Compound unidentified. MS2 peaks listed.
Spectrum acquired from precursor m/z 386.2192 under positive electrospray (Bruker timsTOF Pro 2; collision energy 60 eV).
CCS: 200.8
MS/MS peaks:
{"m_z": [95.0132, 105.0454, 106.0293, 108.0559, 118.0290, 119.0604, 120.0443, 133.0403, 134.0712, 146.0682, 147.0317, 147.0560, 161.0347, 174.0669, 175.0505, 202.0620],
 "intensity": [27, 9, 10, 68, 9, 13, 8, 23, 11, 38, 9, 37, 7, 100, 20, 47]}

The [M+H]+ assignment implies a neutral mass of 386.2192 - 1.0073 = 385.2119 Da.
51 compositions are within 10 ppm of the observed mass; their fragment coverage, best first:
C20H27N5O3 +1.4 ppm, 100%
C17H28FN5O4 -1.6 ppm, 94%
C14H28N9O2P +4.1 ppm, 89%
C18H32N3O4P -2.9 ppm, 71%
C15H28ClN9O +3.6 ppm, 68%
C20H27N5O3 was retained as the molecular formula: +1.4 ppm, RDBE 10, best fragment agreement.
Major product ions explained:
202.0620 C10H8N3O2+, loss of C10H20N2O
175.0505 C9H7N2O2+, loss of C11H21N3O
174.0669 C9H8N3O+, loss of C11H20N2O2
147.0560 C8H7N2O+, loss of C12H21N3O2
134.0712 C7H8N3+, loss of C13H20N2O3
133.0403 C7H5N2O+, loss of C13H23N3O2
119.0604 C7H7N2+, loss of C13H21N3O3
106.0293 C6H4NO+, loss of C14H24N4O2
105.0454 C6H5N2+, loss of C14H23N3O3
The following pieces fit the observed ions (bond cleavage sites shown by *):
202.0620 *C(=O)c1ccc(=O)n(-c2cnn(C)c2)c1
174.0669 *c1ccc(=O)n(-c2cnn(C)c2)c1
Candidate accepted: C1(C)CN(C2CCOCC2)CCN1C(=O)c1ccc(=O)n(-c2cnn(C)c2)c1, C20H27N5O3.
